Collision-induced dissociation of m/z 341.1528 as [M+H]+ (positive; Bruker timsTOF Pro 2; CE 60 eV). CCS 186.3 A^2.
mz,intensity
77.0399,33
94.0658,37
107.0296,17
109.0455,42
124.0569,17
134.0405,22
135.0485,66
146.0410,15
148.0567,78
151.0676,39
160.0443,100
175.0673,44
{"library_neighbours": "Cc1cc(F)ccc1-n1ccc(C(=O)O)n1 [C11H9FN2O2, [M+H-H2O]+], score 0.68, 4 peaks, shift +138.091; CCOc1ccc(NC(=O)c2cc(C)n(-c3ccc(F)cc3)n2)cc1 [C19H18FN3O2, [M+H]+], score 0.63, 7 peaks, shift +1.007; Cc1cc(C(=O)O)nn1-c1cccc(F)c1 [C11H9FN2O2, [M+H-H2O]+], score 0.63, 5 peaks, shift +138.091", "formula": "C17H17FN6O", "fragments": "175.0673 C10H8FN2+, 160.0443 C9H5FN2+, 146.0410 C9H5FN+, 109.0455 C7H6F+, 107.0296 C7H4F+", "smiles": "C1CC(C(=O)Nc2ccn(-c3ccc(F)cc3C)n2)Cc2nn[nH]c21"}
